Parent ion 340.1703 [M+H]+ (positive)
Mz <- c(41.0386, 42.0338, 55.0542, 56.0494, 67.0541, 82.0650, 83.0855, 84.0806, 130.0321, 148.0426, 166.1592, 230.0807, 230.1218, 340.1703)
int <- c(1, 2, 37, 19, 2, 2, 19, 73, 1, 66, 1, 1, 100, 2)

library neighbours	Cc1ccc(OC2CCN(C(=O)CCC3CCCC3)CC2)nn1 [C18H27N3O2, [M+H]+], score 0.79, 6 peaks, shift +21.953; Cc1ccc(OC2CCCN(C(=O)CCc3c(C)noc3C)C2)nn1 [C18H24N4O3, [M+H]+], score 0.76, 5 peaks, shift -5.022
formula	C16H25N3O3S
diagnostic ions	84.0806 = tetrahydropyridinium (piperidine type)
smiles	Cc1ccc(OC2CCCN(S(=O)(=O)C3CCCCC3)C2)nn1
instrument	Orbitrap ID-X, MSn scans merged into one pseudo-MS2
collision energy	stepped or merged NCE 15/20/40/60
